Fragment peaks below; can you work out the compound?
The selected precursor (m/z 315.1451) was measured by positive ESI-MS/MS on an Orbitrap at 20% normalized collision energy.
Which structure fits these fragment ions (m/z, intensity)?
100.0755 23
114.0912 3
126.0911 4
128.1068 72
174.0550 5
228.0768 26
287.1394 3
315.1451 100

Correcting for [M+H]+, the parent compound comes out at 315.1451 - 1.0073 = 314.1378 Da.
21 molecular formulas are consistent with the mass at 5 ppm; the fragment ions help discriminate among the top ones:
C16H18N4O3 -0.2 ppm, 100%
C8H20ClFN8O2 -1.1 ppm, 100%
C9H18N10OS -2.4 ppm, 100%
C11H19ClN8O +2.5 ppm, 100%
Tied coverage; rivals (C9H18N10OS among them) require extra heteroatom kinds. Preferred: C16H18N4O3, -0.2 ppm, RDBE 10.
So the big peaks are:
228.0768 C12H10N3O2+, loss of morpholine (C4H9NO)
128.1068 C7H14NO+, loss of C9H5N3O2
126.0911 C7H12NO+, loss of C9H7N3O2
100.0755 C5H10NO+, loss of C11H9N3O2; methylene-morpholinium
Likely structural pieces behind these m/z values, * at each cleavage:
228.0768 *CCCn1nnc2c(=O)oc3ccccc3c21
128.1068 *CCCN1CCOCC1
126.0911 *CCCN1CCOCC1
100.0755 *CN1CCOCC1
Everything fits O=c1oc2ccccc2c2c1nnn2CCCN1CCOCC1, a C16H18N4O3 molecule.
Ontology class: Phenylpropanoids and polyketides > Coumarins and derivatives
